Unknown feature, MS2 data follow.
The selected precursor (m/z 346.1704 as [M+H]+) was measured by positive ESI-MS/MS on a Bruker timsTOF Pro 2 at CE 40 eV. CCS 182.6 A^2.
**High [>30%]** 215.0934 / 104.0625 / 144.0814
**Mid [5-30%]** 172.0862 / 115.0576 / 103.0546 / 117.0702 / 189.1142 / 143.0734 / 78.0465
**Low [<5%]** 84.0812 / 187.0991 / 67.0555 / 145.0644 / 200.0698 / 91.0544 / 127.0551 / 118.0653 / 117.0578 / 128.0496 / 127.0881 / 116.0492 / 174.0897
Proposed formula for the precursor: C17H24N5OS+
Fragment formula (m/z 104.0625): C8H8+
For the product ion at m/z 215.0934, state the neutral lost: C6H13NS
Molecular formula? C17H23N5OS
What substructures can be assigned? urea; thioether; benzene ring
Give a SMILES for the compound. CSC1(CNC(=O)NC(C)c2ccc(-n3ccnn3)cc2)CCC1
